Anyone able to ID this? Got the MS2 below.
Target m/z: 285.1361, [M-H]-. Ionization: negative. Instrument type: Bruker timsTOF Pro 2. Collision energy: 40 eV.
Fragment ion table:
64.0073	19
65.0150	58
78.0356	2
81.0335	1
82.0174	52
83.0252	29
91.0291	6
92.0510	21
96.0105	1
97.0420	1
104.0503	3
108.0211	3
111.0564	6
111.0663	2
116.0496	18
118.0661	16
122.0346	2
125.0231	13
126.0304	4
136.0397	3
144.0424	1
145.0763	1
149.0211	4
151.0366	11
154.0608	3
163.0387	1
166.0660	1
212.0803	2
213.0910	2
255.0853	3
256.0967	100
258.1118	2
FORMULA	C15H18N4O2
SMILES	CCOc1cc(C(=O)NCC2CC2c2cccnc2)n[nH]1
